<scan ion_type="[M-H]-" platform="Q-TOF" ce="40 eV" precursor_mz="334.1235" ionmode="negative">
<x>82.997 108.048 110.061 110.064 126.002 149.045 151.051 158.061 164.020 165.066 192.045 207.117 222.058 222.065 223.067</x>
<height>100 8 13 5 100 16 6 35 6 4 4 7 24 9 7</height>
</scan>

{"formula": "C16H21N3O3S", "smiles": "CC(C)c1noc(C(NC(=O)c2ccsc2)C2CCOCC2)n1"}
